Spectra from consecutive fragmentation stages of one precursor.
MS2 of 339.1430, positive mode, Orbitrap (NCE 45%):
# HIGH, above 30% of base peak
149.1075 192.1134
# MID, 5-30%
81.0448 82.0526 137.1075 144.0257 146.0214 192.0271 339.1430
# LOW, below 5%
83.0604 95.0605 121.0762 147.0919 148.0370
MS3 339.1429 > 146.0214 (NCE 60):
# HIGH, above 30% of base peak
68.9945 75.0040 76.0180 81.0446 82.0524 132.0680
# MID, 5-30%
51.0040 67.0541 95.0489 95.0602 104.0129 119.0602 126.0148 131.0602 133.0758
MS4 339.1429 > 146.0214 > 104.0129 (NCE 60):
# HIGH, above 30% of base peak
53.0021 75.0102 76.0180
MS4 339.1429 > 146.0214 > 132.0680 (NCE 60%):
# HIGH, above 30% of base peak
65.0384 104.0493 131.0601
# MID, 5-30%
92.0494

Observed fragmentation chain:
C16H18F3N4O+ -(C10H15N3O)-> C6H3F3N+
adduct: [M+H]+
formula: C16H17F3N4O
smiles: O=C(c1ncccc1C(F)(F)F)N1CCC(Cc2ncc[nH]2)CC1
name: 2-{4-[(1H-imidazol-2-yl)methyl]piperidine-1-carbonyl}-3-(trifluoromethyl)pyridine
